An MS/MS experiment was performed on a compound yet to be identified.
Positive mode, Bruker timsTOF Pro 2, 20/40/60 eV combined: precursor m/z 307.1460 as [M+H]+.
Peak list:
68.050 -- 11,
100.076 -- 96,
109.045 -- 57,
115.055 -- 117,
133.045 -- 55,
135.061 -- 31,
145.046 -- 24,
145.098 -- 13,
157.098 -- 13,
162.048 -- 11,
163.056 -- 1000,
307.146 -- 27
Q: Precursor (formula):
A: C16H20FN2O3+
Q: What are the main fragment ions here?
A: 163.056 C10H8FO+, 115.055 C9H7+, 100.076 C5H10NO+
Q: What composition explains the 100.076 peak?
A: C5H10NO+
Q: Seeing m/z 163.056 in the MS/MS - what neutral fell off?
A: C6H12N2O2
Q: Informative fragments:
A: 109.045 = fluorobenzyl
Q: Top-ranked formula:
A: C16H19FN2O3
Q: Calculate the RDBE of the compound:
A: 8
Q: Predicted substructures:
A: amide; methoxy; secondary amine; benzene ring; pyrrolidine; furan; aryl fluoride
Q: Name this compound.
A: (2S,4S)-N-[(5-fluoro-3-methyl-1-benzofuran-2-yl)methyl]-4-methoxypyrrolidine-2-carboxamide
Q: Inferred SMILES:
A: COC1CNC(C(=O)NCc2oc3ccc(F)cc3c2C)C1
